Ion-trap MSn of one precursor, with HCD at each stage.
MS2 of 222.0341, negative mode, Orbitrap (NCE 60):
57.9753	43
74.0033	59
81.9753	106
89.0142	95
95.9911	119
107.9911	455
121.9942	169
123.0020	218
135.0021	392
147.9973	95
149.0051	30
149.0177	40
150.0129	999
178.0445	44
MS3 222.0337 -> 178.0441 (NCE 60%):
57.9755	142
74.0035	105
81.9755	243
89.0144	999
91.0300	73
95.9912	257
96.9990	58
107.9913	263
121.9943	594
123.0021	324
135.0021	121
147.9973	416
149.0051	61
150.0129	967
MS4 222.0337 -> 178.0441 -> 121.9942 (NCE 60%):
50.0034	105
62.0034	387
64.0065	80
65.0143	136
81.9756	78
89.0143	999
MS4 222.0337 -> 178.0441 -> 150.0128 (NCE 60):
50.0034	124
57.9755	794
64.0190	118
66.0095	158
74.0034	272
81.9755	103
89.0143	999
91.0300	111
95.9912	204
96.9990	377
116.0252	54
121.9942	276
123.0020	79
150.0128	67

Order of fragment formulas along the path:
C9H8N3O2S- -(CO2)-> C8H8N3S- -(C2H4)-> C6H4N3S-
{"adduct": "[M-H]-", "formula": "C9H9N3O2S", "smiles": "CC(Nc1ncnc2sccc12)C(=O)O"}
